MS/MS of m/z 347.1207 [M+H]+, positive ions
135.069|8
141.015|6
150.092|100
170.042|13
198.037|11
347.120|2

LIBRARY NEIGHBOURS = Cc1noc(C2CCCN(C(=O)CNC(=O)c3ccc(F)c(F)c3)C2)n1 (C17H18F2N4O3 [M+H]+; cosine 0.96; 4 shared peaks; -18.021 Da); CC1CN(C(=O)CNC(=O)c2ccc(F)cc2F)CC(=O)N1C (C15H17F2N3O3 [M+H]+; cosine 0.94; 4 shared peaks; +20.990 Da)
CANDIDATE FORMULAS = C18H16F2N2O3 (+1.5 ppm), C8H17F3N8O2S (-3.8 ppm), C11H27N2O4PS2 (-4.5 ppm), C11H21F2N2O6P (+8.4 ppm); 88 CHNOPSFCl formulas within 10 ppm
FORMULA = C18H16F2N2O3
FRAGMENTS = 198.037 C9H6F2NO2+; 170.042 C8H6F2NO+; 141.015 C7H3F2O+
RDBE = 11
SMILES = CN(C(=O)CNC(=O)c1cc(F)cc(F)c1)c1ccc2c(c1)CCO2
INSTRUMENT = Bruker timsTOF Pro 2
COLLISION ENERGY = 20 eV
CCS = 183.2
